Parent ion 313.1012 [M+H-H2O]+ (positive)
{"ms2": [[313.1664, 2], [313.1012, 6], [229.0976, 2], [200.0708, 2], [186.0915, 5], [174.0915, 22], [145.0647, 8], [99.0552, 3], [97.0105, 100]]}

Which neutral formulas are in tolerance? C15H12F2N6O (+1.3 ppm), C17H18N2O3S (+2.0 ppm), C18H11FN6 (+4.7 ppm); 35 CHNOPSFCl formulas within 5 ppm
Formula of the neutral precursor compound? C17H18N2O3S
Which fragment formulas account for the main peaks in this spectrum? 174.0915 C11H12NO+, 145.0647 C10H9O+, 97.0105 C5H5S+
Enter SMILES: CC(O)(CNC(=O)NCc1cccs1)c1cc2ccccc2o1
Instrument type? Orbitrap ID-X
Collision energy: NCE 15%
